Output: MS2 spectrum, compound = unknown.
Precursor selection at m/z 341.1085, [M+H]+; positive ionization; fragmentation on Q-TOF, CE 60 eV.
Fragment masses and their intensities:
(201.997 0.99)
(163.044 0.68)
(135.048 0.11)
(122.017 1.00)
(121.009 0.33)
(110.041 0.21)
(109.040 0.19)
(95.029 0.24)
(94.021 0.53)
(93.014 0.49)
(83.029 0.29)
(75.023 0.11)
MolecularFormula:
C14H17FN4O3S
Candidate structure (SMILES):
CC(C)NS(=O)(=O)c1ccc(F)c(C(=O)Nc2cnn(C)c2)c1
